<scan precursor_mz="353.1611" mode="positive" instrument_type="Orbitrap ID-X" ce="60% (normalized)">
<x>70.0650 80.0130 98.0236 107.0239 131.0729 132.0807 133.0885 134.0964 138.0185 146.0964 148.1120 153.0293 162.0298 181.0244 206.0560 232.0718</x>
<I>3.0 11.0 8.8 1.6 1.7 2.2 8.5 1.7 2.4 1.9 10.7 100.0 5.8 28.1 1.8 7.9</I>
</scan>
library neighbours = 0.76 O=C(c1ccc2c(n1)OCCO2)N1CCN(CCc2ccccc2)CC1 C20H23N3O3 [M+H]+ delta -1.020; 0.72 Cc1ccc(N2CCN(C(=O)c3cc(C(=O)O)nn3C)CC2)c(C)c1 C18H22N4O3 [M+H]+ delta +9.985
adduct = [M+H]+
formula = C19H20N4O3
precursor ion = C19H21N4O3+
groups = amide; aniline nitrogen; benzene ring; pyridine; piperazine
smiles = N1(c2cccc(C)c2C)CCN(C(=O)c2ccc3oc(=O)[nH]c3n2)CC1
name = 5-[4-(2,3-dimethylphenyl)piperazine-1-carbonyl]-2H,3H-[1,3]oxazolo[4,5-b]pyridin-2-one
